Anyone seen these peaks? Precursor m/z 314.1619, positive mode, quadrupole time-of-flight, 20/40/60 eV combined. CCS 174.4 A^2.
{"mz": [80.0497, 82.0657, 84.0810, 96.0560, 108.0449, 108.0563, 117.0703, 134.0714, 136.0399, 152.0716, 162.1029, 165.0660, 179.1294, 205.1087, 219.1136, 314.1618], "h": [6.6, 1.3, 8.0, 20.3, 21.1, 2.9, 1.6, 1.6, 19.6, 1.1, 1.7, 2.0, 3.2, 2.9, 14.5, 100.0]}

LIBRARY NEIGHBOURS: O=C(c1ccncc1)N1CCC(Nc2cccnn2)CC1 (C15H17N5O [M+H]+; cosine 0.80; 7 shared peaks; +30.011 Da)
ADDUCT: [M+H]+
NEUTRAL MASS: 313.1539
CANDIDATE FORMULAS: C13H20FN5O3 (-1.3 ppm), C16H19N5O2 (+2.4 ppm), C11H17F2N9 (-9.2 ppm); 28 CHNOPSFCl formulas within 10 ppm
FORMULA: C16H19N5O2
FRAGMENTS: 136.0399 C7H6NO2+, 108.0449 C6H6NO+, 96.0560 C4H6N3+
DIAGNOSTIC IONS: 84.0810 = tetrahydropyridinium (piperidine type)
SMILES: O=C(c1cc(C2CC2)no1)N1CCC(Nc2cccnn2)CC1
NAME: N-[1-(3-cyclopropyl-1,2-oxazole-5-carbonyl)piperidin-4-yl]pyridazin-3-amine
